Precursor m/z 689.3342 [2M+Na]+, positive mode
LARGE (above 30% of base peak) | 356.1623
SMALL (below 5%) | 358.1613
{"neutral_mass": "333.1722", "formula": "C14H27N3O4S", "instrument": "Bruker timsTOF Pro 2", "collision_energy": "20/40/60 eV combined", "ccs": "248.0"}
